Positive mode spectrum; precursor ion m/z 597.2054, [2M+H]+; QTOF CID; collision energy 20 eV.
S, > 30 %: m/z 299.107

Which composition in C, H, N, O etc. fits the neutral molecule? C13H18N2O4S. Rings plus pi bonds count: 6.
